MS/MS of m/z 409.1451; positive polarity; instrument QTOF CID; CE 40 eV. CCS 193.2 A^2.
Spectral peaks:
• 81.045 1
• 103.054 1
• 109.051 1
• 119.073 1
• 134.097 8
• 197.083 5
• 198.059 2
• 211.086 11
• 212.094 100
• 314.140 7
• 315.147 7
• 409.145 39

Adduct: [M+H]+. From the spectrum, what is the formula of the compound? C20H20N6O2S. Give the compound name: N-methyl-4-[1-({3-phenyl-[1,2,4]triazolo[4,3-b]pyridazin-6-yl}amino)ethyl]benzene-1-sulfonamide. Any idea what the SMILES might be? S(=O)(=O)(NC)c1ccc(C(C)Nc2ccc3nnc(-c4ccccc4)n3n2)cc1.
